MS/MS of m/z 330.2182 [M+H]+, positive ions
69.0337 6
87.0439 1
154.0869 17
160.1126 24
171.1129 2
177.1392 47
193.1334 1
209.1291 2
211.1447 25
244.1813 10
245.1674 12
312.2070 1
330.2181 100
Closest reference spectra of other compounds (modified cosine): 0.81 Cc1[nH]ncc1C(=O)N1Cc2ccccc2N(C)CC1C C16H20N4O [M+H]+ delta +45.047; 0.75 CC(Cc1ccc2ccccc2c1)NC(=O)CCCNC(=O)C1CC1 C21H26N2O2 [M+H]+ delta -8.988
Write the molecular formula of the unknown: C19H27N3O2
Major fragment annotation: 245.1674 C15H21N2O+; 211.1447 C11H19N2O2+; 177.1392 C11H17N2+; 160.1126 C11H14N+; 154.0869 C8H12NO2+
Substructure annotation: amide, aniline nitrogen, benzene ring
Report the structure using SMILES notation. c1cccc2c1N(C)CC(C)N(C(=O)CCCNC(=O)C1CC1)C2
Library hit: N-[4-(1,3-dimethyl-2,3,4,5-tetrahydro-1H-1,4-benzodiazepin-4-yl)-4-oxobutyl]cyclopropanecarboxamide
Instrument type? Bruker timsTOF Pro 2
Which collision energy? 20 eV
Collision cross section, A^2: 179.5
